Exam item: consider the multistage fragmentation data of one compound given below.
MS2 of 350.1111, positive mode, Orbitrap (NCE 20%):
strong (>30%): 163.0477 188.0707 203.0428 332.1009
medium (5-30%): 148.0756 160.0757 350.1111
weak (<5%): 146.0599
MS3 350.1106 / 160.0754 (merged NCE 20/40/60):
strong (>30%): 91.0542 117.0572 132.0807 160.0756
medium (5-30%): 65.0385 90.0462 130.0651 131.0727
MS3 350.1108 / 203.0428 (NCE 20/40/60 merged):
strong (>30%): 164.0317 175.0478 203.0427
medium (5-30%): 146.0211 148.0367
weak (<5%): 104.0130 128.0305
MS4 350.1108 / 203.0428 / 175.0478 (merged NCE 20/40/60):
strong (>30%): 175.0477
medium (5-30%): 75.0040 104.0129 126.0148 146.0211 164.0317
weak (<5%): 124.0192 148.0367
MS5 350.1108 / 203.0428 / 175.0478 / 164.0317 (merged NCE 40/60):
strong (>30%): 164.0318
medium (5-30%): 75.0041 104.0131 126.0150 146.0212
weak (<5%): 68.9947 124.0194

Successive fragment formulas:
C17H15F3N3O2+, minus C7H5F3N2O gives C10H10NO+
C17H15F3N3O2+, minus C9H9NO gives C8H6F3N2O+, minus CO gives C7H6F3N2+
Adduct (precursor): [M+H]+
What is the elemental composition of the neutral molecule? C17H14F3N3O2
Compound: EiM08-38356
Structure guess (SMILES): c1cn(C)c2cccc(OCC(=O)Nc3ccc(C(F)(F)F)cn3)c12
